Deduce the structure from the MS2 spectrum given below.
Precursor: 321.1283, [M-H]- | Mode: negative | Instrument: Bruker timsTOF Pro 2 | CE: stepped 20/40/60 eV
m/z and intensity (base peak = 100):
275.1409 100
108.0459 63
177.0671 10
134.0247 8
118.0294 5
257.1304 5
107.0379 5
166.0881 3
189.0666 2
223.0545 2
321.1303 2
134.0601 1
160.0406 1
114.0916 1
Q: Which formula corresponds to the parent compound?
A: C16H22N2O3S
Q: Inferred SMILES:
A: CC(C)(C)CC(=O)N1CSCC1C(=O)Nc1ccccc1O
